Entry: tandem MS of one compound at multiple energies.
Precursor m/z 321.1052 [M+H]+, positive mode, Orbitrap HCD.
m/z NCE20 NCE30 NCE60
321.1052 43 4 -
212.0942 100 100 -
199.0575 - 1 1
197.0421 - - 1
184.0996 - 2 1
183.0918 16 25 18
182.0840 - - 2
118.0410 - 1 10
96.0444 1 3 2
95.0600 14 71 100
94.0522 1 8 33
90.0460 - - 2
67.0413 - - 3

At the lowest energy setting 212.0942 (C13H12N2O+) is the base peak; at the highest, 95.0600 (C5H7N2+) is.
Which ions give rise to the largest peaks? 212.0942 C13H12N2O+; 183.0918 C12H11N2+; 118.0410 C8H6O+; 95.0600 C5H7N2+; 94.0522 C5H6N2+. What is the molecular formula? C19H16N2OS. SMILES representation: c1cccc(C(Sc2ccccc2)C(=O)Nc2ccncc2)c1. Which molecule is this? 2-phenyl-2-(phenylsulfanyl)-N-(pyridin-4-yl)acetamide.
